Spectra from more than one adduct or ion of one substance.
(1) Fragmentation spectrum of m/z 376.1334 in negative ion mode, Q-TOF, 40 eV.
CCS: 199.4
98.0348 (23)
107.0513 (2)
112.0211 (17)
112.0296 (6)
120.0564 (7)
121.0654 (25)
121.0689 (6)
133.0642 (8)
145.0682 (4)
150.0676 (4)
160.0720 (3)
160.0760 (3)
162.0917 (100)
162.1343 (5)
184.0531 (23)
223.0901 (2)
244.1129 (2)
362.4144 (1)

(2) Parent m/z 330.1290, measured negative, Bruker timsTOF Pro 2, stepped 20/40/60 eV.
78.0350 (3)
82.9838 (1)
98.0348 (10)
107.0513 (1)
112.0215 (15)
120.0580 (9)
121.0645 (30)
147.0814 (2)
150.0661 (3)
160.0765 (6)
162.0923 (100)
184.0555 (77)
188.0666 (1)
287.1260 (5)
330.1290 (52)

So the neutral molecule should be 331.1352 from 376.1334 as [M+HCOO]-, 331.1363 from 330.1290 as [M-H]-.
FORMULA: C17H21N3O2S
FRAGMENTS: from the [M-H]- precursor, 184.0555 C7H10N3OS-; 162.0923 C10H12NO-; 160.0765 C10H10NO-; 121.0645 C8H9O-; 112.0215 C5H6NS-
SMILES: CCc1cnc(CNC(=O)NC2COc3c(C)cccc3C2)s1
